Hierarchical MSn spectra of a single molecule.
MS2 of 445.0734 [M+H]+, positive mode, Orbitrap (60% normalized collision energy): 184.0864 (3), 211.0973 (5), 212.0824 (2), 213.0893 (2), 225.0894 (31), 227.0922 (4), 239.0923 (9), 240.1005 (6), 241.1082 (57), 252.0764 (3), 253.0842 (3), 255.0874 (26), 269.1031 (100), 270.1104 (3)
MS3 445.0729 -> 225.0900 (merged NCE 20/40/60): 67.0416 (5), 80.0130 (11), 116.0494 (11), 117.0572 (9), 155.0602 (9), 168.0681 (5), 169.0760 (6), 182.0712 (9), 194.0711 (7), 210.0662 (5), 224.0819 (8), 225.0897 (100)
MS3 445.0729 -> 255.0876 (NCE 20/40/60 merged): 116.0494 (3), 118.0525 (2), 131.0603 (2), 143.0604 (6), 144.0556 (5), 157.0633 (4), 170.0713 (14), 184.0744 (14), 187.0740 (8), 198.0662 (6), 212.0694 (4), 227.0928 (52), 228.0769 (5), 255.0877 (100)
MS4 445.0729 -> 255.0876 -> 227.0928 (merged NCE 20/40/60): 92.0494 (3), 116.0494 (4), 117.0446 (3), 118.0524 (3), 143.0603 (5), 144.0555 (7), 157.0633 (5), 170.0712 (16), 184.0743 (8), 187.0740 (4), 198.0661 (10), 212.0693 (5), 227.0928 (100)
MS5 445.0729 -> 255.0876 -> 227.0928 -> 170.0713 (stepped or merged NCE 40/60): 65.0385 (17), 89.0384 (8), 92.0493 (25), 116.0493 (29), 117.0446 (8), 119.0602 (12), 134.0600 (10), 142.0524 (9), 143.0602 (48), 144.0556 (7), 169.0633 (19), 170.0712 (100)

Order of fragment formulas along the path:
C20H18ClN4O4S+ -(C7H7ClO2S)-> C13H11N4O2+ -(CO)-> C12H11N4O+
Best-fit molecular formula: C20H17ClN4O4S. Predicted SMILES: COc1ccc2nc(-c3ccc(OC)c(NS(=O)(=O)c4ccccc4Cl)c3)cn2n1.
